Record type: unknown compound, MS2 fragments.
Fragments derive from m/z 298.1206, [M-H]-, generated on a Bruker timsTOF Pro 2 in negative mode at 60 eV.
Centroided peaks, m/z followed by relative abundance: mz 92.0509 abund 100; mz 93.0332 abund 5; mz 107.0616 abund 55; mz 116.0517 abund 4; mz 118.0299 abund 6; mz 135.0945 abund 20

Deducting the [M-H]- adduct from the precursor gives 298.1206 + 1.0073 = 299.1279 Da.
31 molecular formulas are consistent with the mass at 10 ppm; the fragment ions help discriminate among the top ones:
C9H17N9OS +0.7 ppm, 100%
C16H17N3O3 +3.0 ppm, 100%
C14H14FN7 -5.3 ppm, 100%
Fragment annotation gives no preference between C16H17N3O3 and C14H14FN7; C16H17N3O3 is the formula (+3.0 ppm, RDBE 10).
Key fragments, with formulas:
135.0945 C8H11N2-, loss of C8H5NO3
118.0299 C7H4NO-, loss of C9H12N2O2
116.0517 C8H6N-, loss of C8H10N2O3
92.0509 C6H6N-, loss of C10H10N2O3
Identified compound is 3-[2-methyl-4-(propan-2-yl)pyrimidine-5-amido]benzoic acid; C16H17N3O3; Cc1ncc(C(=O)Nc2cccc(C(=O)O)c2)c(C(C)C)n1
